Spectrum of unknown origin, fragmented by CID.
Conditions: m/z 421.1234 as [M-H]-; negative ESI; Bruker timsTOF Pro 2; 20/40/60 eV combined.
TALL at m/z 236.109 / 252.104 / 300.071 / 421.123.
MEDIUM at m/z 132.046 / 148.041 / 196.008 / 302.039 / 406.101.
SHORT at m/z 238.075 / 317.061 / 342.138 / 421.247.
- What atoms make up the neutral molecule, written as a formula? C23H22N2O4S
- What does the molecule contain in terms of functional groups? amide, methoxy, aniline nitrogen, sulfonamide, benzene ring
- Proposed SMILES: COc1ccc(NS(=O)(=O)c2ccc(C(=O)N3CC(c4ccccc4)C3)cc2)cc1
